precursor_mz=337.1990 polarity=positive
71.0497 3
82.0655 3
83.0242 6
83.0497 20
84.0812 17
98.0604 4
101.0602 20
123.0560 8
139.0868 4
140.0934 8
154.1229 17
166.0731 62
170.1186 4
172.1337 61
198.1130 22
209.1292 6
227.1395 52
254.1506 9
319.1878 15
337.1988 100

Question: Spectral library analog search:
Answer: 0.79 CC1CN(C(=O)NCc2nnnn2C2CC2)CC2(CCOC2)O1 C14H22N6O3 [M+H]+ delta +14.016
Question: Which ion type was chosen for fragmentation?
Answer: [M+H]+
Question: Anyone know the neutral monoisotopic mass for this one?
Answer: 336.1910
Question: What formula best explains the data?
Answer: C15H24N6O3
Question: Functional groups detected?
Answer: urea; morpholine
Question: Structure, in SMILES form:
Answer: CC1(C)CN(C(=O)NCc2nnnn2C2CC2)CC2(CCOC2)O1
Question: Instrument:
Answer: Bruker timsTOF Pro 2
Question: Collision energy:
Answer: stepped 20/40/60 eV
Question: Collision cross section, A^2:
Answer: 179.8
